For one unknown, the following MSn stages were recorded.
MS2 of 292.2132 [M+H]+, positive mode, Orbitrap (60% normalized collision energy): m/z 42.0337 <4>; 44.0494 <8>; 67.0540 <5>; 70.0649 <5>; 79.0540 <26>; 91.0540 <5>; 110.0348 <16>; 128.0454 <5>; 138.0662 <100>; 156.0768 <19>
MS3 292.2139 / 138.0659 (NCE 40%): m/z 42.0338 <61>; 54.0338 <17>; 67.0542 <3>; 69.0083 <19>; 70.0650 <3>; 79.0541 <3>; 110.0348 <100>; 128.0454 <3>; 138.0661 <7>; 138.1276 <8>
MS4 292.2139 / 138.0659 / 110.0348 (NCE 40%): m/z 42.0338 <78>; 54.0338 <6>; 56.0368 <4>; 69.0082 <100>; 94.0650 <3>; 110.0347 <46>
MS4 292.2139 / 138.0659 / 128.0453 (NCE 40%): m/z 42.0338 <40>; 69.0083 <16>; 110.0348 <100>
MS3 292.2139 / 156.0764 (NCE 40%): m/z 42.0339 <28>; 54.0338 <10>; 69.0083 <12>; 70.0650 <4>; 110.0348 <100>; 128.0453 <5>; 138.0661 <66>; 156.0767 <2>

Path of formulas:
C15H26N5O+, minus C9H18N2 gives C6H8N3O+, minus C2H4 gives C4H4N3O+
1. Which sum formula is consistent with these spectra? C15H25N5O
2. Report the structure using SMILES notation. CCn1nc(C)c(C(=O)N2CCC3(CCCN3C)CC2)n1
